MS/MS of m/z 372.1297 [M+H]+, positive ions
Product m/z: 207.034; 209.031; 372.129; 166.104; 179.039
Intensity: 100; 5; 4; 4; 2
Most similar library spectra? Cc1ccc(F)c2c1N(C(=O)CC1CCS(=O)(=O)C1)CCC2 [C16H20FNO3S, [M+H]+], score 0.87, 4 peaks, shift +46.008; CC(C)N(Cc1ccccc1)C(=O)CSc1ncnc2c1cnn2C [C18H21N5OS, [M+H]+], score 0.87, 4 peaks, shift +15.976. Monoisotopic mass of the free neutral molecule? 371.1216. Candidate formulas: C18H18FN5OS (+2.2 ppm), C10H19F6N5OS (+2.6 ppm), C12H22F5NO4S (+9.3 ppm); 97 CHNOPSFCl formulas within 10 ppm. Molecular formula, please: C18H18FN5OS. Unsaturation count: 12. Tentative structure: Cn1ncc2c(SCC(=O)N(Cc3ccccc3F)C3CC3)ncnc21. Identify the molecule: N-cyclopropyl-N-[(2-fluorophenyl)methyl]-2-({1-methyl-1H-pyrazolo[3,4-d]pyrimidin-4-yl}sulfanyl)acetamide. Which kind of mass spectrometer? Bruker timsTOF Pro 2. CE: 20 eV. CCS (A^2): 183.3.
